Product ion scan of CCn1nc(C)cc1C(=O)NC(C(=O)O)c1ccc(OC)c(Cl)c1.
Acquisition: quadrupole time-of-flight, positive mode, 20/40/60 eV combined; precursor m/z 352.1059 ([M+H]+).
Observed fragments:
- DOMINANT (> 30 %): 109.0399 [C5H5N2O+] 199.0163 [C9H8ClO3+] 352.1065 [C16H19ClN3O4+]
- INTERMEDIATE (5–30 %): 108.0572 143.0264 [C7H8ClO+] 149.0240 [C8H5O3+] 154.0981 [C7H12N3O+] 164.0476 170.0375 [C8H9ClNO+] 171.0214 [C8H8ClO2+] 306.1007 [C15H17ClN3O2+]
